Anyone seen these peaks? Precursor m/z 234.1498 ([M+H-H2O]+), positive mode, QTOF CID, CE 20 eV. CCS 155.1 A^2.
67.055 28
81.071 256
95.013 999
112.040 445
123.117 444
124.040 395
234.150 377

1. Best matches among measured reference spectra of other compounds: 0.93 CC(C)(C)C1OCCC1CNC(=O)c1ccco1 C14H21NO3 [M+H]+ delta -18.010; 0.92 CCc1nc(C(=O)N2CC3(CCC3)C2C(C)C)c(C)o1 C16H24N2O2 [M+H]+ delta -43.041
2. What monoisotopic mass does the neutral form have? 251.1521
3. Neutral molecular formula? C14H21NO3
4. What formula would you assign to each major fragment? 124.040 C6H6NO2+; 123.117 C9H15+; 112.040 C5H6NO2+; 95.013 C5H3O2+; 81.071 C6H9+
5. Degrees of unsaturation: 5
6. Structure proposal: CC(O)(CNC(=O)c1ccoc1)C1CCCCC1
